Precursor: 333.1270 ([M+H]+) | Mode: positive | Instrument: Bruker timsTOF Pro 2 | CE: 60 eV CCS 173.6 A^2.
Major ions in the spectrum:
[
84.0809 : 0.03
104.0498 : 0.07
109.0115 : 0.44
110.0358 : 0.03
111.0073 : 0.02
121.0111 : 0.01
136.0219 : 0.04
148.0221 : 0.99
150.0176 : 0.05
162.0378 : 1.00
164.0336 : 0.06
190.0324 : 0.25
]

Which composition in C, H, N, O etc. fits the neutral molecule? C17H20N2O3S
SMILES: O(C)C1CCN(C(=O)C23CCC(=O)N2c2ccccc2S3)CC1
